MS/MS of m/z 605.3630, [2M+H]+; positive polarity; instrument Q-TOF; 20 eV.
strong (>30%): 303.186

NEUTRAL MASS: 302.1776
FORMULA: C13H26N4O2S
